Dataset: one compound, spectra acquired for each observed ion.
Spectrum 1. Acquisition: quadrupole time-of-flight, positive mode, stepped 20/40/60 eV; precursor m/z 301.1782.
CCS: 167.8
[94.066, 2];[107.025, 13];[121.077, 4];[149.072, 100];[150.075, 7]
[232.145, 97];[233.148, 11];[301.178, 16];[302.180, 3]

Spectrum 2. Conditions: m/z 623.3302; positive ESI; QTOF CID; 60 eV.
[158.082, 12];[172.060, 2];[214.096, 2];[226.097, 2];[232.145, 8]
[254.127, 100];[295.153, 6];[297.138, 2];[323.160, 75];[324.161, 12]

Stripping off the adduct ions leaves 300.1709 from 301.1782 as [M+H]+, 300.1705 from 623.3302 as [2M+Na]+.
Formula	C15H20N6O
Fragments	from the [M+H]+ precursor, 232.145 C13H18N3O+; 149.072 C8H9N2O+; 121.077 C7H9N2+; 107.025 C5H3N2O+
Smiles	O=C(c1cn2c(n1)CCCC2)N1CCCC1Cn1ccnn1
Name	1-{[(2S)-1-{5H,6H,7H,8H-imidazo[1,2-a]pyridine-2-carbonyl}pyrrolidin-2-yl]methyl}-1H-1,2,3-triazole
